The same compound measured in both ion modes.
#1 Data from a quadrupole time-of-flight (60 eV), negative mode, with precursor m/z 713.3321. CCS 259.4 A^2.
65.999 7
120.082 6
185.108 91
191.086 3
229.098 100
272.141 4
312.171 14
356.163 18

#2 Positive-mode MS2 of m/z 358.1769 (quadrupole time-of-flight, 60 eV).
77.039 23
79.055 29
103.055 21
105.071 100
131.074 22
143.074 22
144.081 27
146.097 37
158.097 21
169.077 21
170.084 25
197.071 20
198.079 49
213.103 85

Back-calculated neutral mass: 357.1697 from 713.3321 as [2M-H]-; 357.1696 from 358.1769 as [M+H]+.
FORMULA: C19H23N3O4
FRAGMENTS: from the [M+H]+ precursor, 213.103 C13H13N2O+, 198.079 C12H10N2O+, 170.084 C11H10N2+, 105.071 C8H9+, 77.039 C6H5+
NAME: 2-{4-[1-(2,5-dimethylphenyl)-5-methyl-1H-pyrazole-4-carbonyl]morpholin-2-yl}acetic acid
SMILES: Cc1ccc(C)c(-n2ncc(C(=O)N3CCOC(CC(=O)O)C3)c2C)c1
